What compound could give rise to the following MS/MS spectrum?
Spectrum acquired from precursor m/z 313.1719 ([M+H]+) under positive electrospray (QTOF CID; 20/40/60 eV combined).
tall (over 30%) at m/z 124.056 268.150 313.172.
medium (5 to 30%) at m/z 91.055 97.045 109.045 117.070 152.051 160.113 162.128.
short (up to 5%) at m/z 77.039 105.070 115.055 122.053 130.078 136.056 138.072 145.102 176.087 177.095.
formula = C19H21FN2O
smiles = NC(=O)C(c1ccc(F)cc1)N1CCCC(c2ccccc2)C1
